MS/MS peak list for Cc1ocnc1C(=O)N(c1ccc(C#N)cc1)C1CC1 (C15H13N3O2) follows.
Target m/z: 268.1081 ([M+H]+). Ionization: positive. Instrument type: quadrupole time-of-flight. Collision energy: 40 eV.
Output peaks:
68.0132 28 C3H2NO+
110.0245 100 C5H4NO2+
111.0211 7 C9H3+
